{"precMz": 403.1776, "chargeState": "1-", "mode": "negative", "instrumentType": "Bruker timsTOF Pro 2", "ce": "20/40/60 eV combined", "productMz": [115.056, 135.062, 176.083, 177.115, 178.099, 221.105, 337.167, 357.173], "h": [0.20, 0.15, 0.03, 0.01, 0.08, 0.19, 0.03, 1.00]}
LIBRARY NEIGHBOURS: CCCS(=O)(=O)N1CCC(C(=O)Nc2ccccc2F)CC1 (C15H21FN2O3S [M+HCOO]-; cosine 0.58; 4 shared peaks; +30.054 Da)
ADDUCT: [M+HCOO]-
CANDIDATE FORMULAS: C16H29F3O3S (+1.2 ppm), C19H23FN4O2 (-3.1 ppm), C12H23FN10S (-5.0 ppm), C11H30N6O3S2 (-7.5 ppm); 59 CHNOPSFCl formulas within 10 ppm
FORMULA: C19H23FN4O2
FRAGMENTS: 357.173 C19H22FN4O2-; 221.105 C10H13N4O2-; 115.056 C9H7-
NEUTRAL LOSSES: CH2O2 (formic acid from the adduct) to 357.173
GROUPS: amide, alcohol, benzene ring, aryl fluoride
NAME: 4-(2-fluorophenyl)-N-{[(1R,2R,4S)-2-hydroxy-4-(5-methyl-4H-1,2,4-triazol-3-yl)cyclopentyl]methyl}but-3-enamide
SMILES: C(=CCC(=O)NCC1CC(c2nnc(C)[nH]2)CC1O)c1ccccc1F
